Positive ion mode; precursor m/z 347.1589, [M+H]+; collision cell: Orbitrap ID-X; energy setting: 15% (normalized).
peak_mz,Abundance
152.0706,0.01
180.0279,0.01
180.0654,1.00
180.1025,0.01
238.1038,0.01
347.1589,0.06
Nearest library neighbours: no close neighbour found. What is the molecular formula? C18H22N2O5. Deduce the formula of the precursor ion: C18H23N2O5+. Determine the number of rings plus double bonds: 9. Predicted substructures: amide; methoxy; benzene ring; pyridine. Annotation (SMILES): COc1ccccc1OCCNC(=O)Cn1cc(OC)c(=O)cc1C.
